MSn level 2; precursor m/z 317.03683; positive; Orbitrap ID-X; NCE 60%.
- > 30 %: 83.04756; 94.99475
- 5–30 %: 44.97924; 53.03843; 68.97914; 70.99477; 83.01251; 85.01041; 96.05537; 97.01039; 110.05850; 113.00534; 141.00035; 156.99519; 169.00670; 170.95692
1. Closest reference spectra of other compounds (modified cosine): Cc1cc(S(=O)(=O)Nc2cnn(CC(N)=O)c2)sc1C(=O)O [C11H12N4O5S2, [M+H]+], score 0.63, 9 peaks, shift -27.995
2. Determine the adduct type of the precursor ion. [M+H]+
3. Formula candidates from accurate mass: C10H12N4O4S2 (-1.4 ppm), C10H6F6N2O3 (+4.1 ppm), C15H10Cl2N4 (+4.1 ppm), C11H15Cl2FO5 (+4.7 ppm); 46 CHNOPSFCl formulas within 5 ppm
4. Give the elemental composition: C10H12N4O4S2
5. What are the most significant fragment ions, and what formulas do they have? 96.05537 C4H6N3+, 94.99475 C5H3S+, 83.04756 C3H5N3+
6. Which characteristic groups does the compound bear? carboxylic acid, sulfonamide, thiophene
7. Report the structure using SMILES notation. Cc1cc(S(=O)(=O)NCCc2ncn[nH]2)sc1C(=O)O
